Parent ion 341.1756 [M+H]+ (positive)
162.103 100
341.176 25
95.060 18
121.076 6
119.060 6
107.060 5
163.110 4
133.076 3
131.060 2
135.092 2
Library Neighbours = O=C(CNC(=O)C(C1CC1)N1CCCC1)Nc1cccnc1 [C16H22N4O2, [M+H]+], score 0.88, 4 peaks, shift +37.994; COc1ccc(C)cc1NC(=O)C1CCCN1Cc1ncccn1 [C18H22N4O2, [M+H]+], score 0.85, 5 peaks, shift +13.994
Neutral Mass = 340.1688
Candidate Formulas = C22H20N4 (-1.4 ppm), C21H24O4 (+2.5 ppm), C9H25ClN10S (+3.0 ppm), C19H26F2OS (+3.2 ppm), C12H29N4O3PS (-4.3 ppm); 23 CHNOPSFCl formulas within 5 ppm
Formula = C22H20N4
Fragments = 162.103 C9H12N3+; 121.076 C7H9N2+; 119.060 C7H7N2+; 107.060 C6H7N2+; 95.060 C5H7N2+
Groups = benzene ring, pyridine, piperazine
Smiles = c1ccc(N2CCN(N=C3c4ccccc4-c4ccccc43)CC2)nc1
Instrument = Orbitrap ID-X
Collision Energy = NCE 20
